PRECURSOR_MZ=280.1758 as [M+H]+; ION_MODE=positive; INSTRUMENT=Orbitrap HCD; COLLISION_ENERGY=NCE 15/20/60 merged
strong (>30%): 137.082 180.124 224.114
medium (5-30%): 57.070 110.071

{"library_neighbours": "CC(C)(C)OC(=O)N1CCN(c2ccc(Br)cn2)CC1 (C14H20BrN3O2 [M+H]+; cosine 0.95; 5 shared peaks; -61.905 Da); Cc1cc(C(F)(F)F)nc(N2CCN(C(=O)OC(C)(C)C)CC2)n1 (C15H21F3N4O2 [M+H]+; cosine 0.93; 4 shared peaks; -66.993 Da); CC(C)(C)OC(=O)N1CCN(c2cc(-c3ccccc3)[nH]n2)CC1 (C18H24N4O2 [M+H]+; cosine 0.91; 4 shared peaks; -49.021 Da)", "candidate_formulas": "C8H22ClN9 (-0.5 ppm), C12H25NO6 (+1.2 ppm), C13H29NOS2 (-1.9 ppm), C13H21N5O2 (-3.6 ppm)", "formula": "C13H21N5O2", "groups": "carbamate; piperazine; pyrimidine", "smiles": "CC(C)(C)OC(=O)N1CCN(c2ncc(N)cn2)CC1"}
